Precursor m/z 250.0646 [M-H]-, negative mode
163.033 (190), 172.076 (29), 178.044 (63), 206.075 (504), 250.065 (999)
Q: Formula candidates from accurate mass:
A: C8H11F2N3O4 (+0.5 ppm), C6H13F4N3OS (+1.3 ppm), C13H14ClNO2 (+2.3 ppm), C10H15ClFNO3 (-2.3 ppm), C11H13N3O2S (-3.9 ppm); 10 CHNOPSFCl formulas within 5 ppm
Q: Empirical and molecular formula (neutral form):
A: C11H13N3O2S
Q: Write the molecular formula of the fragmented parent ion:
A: C11H12N3O2S-
Q: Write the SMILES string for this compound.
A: Cc1sc2ncnc(NC(C)C(=O)O)c2c1C
Q: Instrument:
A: Orbitrap ID-X
Q: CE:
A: 20% (normalized)
